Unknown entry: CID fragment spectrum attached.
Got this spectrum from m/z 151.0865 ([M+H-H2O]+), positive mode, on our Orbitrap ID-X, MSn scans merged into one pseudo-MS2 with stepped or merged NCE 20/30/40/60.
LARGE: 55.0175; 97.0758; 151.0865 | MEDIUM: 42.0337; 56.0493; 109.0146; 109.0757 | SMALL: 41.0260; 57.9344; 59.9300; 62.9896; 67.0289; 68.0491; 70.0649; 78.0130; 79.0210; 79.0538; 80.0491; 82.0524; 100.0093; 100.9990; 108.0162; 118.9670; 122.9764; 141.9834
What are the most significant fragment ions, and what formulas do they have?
109.0757 C6H9N2+; 97.0758 C5H9N2+; 55.0175 C3H3O+
What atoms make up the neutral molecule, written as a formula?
C8H12N2O2
Which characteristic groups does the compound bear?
carboxylic acid; pyrazole
Q: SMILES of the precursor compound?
Cc1cc(C)n(CCC(=O)O)n1
